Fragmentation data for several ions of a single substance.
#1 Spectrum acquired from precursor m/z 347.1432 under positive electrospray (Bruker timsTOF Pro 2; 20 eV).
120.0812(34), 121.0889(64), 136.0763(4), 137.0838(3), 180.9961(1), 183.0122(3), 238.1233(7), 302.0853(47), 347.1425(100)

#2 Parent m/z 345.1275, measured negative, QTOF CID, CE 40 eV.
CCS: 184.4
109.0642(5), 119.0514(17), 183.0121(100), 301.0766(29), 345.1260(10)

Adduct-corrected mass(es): 346.1359 from 347.1432 as [M+H]+; 346.1348 from 345.1275 as [M-H]-.
{"formula": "C18H22N2O3S", "fragments": "from the [M+H]+ precursor, 302.0853 C16H16NO3S+, 183.0122 C8H7O3S+, 121.0889 C8H11N+, 120.0812 C8H10N+", "smiles": "Cc1ccc(CN(C)C)cc1NS(=O)(=O)c1ccc2c(c1)CCO2"}
